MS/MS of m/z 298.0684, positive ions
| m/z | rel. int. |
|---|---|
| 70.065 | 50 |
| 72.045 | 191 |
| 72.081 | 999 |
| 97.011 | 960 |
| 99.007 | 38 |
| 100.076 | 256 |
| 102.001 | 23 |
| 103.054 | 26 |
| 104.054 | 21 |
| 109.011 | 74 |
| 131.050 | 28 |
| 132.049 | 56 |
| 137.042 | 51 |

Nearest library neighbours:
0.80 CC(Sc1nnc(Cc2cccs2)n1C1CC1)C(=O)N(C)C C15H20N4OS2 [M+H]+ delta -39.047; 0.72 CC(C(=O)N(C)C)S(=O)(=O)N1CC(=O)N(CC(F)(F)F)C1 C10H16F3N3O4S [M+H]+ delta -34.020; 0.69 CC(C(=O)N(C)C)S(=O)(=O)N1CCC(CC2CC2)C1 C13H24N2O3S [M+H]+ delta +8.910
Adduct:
[M+H]+
Formula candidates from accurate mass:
C12H15N3O2S2 (+1.9 ppm), C10H17FNO4PS (+3.8 ppm), C8H13ClFN5O4 (-9.7 ppm); 52 CHNOPSFCl formulas within 10 ppm
Write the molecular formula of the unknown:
C12H15N3O2S2
Assigned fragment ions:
132.049 C5H10NOS+; 100.076 C5H10NO+; 97.011 C5H5S+; 72.081 C4H10N+; 72.045 C3H6NO+
Report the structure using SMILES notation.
CC(Sc1nnc(Cc2cccs2)o1)C(=O)N(C)C
MS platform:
Bruker timsTOF Pro 2
CE:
40 eV
Collision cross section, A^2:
167.1
